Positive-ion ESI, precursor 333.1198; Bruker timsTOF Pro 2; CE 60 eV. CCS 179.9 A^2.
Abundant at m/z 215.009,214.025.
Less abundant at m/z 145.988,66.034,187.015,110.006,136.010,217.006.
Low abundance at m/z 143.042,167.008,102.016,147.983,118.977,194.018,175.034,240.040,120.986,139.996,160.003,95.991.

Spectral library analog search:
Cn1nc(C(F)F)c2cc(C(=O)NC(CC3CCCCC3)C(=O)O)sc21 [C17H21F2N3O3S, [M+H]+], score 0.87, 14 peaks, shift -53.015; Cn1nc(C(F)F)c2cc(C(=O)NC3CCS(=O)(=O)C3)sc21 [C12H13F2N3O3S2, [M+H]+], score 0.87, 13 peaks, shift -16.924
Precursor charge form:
[M+H]+
What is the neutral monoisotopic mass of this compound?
332.1119
Candidate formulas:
C15H16N4O5 (+1.4 ppm), C13H18F2N4O2S (+2.0 ppm), C18H21ClN2S (+3.4 ppm), C12H23ClF2N2O2S (-3.5 ppm); 73 CHNOPSFCl formulas within 10 ppm
Anyone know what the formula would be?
C13H18F2N4O2S
Calculated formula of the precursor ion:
C13H19F2N4O2S+
Major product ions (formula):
215.009 C8H5F2N2OS+, 214.025 C8H6F2N3S+, 66.034 C4H4N+
Which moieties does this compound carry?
amide; alcohol; tertiary amine; thiophene; pyrazole
Proposed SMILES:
CN(C)CC(CO)NC(=O)c1cc2c(C(F)F)nn(C)c2s1
